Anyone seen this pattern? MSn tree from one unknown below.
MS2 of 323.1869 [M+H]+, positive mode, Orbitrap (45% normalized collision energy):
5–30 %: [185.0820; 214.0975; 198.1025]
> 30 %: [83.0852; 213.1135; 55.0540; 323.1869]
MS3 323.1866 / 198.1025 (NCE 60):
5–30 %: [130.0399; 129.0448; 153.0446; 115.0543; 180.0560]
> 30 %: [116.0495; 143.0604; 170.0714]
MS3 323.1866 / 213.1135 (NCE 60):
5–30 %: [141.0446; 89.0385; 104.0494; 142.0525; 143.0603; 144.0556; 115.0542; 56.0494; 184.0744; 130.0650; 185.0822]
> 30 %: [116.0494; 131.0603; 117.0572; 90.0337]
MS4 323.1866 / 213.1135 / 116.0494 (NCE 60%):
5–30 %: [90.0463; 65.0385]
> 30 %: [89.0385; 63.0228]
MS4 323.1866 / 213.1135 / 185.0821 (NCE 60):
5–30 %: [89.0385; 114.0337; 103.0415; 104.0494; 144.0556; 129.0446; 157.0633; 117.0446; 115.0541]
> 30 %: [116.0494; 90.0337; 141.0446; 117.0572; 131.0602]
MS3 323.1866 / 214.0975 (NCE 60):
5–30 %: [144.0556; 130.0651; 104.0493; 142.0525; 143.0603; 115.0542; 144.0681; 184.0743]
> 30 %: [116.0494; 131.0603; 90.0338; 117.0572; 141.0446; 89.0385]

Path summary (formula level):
C19H23N4O+, minus C7H10O gives C12H13N4+, minus C2H4 gives C10H9N4+
Molecular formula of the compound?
C19H22N4O
SMILES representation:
c1cnn(CC)c1-c1cccc(-c2noc(C3CCCCC3)n2)c1
